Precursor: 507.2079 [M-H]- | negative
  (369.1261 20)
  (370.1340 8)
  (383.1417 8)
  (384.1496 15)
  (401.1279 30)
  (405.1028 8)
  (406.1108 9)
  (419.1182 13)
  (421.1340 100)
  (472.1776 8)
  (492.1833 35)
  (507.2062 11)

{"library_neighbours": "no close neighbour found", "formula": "C24H31ClF2N6O2", "neutral_losses": "CH3 (a methyl radical) to 492.1833", "smiles": "CC1CN(c2ncc(Cl)c(Nc3ccc4c(c3)n(CCC(C)(C)O)c(=O)n4C)n2)CC(C)C1(F)F", "instrument": "Orbitrap ID-X", "collision_energy": "NCE 60%"}
